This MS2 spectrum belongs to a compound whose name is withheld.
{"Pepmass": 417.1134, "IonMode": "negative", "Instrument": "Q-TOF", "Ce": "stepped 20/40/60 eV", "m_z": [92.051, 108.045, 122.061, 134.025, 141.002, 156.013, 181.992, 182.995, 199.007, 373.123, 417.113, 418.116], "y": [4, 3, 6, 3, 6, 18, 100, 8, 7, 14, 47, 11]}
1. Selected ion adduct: [M-H]-
2. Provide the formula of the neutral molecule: C20H22N2O6S
3. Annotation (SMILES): COC(=O)c1ccccc1S(=O)(=O)N1CCC(C(=O)Nc2cccc(O)c2)CC1
